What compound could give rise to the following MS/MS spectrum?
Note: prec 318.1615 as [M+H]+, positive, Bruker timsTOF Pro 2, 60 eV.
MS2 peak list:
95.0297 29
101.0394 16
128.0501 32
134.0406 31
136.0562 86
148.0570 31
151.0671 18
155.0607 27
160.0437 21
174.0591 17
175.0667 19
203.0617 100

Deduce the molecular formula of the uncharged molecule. C17H20FN3O2. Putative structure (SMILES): Cc1c(C(=O)NCC2CCCOC2)cnn1-c1ccccc1F.
